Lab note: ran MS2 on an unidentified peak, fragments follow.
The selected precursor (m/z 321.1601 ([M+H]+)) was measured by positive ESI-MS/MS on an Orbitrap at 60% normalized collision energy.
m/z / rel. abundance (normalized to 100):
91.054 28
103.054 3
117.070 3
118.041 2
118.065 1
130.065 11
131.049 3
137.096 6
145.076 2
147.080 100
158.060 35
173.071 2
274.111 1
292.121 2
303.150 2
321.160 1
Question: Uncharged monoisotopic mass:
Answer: 320.1525
Question: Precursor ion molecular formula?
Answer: C20H21N2O2+
Question: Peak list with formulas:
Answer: 158.060 C10H8NO+; 147.080 C10H11O+; 131.049 C9H7O+; 130.065 C9H8N+; 91.054 C7H7+
Question: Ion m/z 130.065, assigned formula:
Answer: C9H8N+
Question: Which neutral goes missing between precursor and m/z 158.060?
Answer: C10H13NO
Question: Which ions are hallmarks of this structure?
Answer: 91.054 = benzyl/tropylium
Question: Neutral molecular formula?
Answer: C20H20N2O2
Question: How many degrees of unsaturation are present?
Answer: 12
Question: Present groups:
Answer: amide, benzene ring, pyridine, furan
Question: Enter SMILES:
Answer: CCCc1ccc(C(=O)NCc2ccc(-c3ccoc3)nc2)cc1
